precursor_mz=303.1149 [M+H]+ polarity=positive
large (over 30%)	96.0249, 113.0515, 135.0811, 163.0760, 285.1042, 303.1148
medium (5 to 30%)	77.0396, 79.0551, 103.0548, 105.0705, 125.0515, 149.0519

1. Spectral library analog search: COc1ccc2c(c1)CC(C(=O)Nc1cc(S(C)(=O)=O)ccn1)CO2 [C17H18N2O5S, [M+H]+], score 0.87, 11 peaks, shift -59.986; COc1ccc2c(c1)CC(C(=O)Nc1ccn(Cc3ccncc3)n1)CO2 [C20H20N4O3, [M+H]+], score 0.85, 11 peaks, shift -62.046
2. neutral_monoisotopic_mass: 302.1067
3. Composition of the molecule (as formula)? C16H15FN2O3
4. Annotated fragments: 285.1042 C16H14FN2O2+; 149.0519 C8H6FN2+; 125.0515 C6H6FN2+; 113.0515 C5H6FN2+; 96.0249 C5H3FN+
5. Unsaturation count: 10
6. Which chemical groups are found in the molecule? amide; methoxy; benzene ring; pyridine; aryl fluoride
7. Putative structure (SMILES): COc1ccc2c(c1)CC(C(=O)Nc1ccc(F)cn1)CO2
8. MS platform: Bruker timsTOF Pro 2
9. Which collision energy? stepped 20/40/60 eV
10. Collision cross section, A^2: 168.3
